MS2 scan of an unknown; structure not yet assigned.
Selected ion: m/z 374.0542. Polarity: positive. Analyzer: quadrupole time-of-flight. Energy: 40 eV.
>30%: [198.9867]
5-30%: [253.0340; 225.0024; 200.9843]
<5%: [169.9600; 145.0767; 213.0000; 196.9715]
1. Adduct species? [M+H]+
2. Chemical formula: C14H20BrN3O2S
3. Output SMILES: Cc1nc(N2CCC(N3CCCS3(=O)=O)CC2)ccc1Br
